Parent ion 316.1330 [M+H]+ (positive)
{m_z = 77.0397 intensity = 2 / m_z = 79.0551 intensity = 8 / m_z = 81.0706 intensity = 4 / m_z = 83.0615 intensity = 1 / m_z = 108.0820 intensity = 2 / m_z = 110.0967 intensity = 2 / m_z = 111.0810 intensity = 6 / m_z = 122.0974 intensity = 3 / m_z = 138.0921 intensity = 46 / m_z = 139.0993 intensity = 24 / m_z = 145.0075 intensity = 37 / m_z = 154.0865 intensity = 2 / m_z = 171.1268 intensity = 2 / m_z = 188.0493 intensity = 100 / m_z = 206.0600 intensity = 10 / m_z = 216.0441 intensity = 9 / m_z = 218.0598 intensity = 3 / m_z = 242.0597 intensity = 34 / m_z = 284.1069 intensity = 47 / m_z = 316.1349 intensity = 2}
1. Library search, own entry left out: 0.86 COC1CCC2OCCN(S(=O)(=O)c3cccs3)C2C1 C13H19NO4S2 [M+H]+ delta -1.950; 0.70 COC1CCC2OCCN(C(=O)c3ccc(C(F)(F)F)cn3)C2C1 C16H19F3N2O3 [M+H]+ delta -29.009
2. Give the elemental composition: C13H21N3O4S
3. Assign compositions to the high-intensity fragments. 284.1069 C12H18N3O3S+; 242.0597 C9H12N3O3S+; 216.0441 C7H10N3O3S+; 206.0600 C6H12N3O3S+; 188.0493 C6H10N3O2S+; 145.0075 C4H5N2O2S+; 139.0993 C8H13NO+; 138.0921 C8H12NO+
4. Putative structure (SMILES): COC1CCC2OCCN(S(=O)(=O)c3cnn(C)c3)C2C1
5. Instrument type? Bruker timsTOF Pro 2
6. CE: 20 eV
7. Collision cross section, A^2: 167.1
